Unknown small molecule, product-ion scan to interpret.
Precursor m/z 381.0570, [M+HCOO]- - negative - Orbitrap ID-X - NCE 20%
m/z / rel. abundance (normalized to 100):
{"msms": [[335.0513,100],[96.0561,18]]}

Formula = C14H17BrN4O
Smiles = Cc1nc(C)n(CC(C)C(=O)Nc2ccc(Br)cc2)n1
